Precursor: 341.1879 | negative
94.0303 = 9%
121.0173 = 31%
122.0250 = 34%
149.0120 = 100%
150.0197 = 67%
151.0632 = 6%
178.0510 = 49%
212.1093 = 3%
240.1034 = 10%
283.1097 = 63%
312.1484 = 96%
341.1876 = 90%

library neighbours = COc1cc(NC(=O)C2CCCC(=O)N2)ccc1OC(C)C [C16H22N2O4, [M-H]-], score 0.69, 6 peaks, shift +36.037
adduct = [M-H]-
neutral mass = 342.1943
formula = C20H26N2O3
fragments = 312.1484 C18H20N2O3-; 283.1097 C16H15N2O3-; 178.0510 C9H8NO3-
smiles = CCOc1ccc(NC(=O)CNc2cc(C)ccc2C)cc1OCC
name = N-(3,4-diethoxyphenyl)-2-[(2,5-dimethylphenyl)amino]acetamide
instrument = Bruker timsTOF Pro 2
collision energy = 20/40/60 eV combined
ccs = 197.4
